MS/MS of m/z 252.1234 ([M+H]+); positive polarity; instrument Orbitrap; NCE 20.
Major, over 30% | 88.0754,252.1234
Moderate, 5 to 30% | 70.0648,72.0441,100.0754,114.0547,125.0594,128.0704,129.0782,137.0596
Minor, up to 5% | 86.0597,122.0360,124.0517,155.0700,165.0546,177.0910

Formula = C13H17NO4
Smiles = COc1ccccc1OCC(=O)N1CC(C)(O)C1
